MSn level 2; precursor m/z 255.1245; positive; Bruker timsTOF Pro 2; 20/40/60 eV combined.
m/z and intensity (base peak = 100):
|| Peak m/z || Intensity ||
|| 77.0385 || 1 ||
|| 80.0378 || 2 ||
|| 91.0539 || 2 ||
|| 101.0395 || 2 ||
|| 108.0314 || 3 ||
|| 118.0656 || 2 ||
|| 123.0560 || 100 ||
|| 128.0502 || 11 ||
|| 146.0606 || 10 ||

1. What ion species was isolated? [M+H]+
2. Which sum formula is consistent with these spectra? C14H14N4O
3. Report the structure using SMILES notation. CCc1cc(C(=O)Nc2ccc(CC#N)cc2)[nH]n1
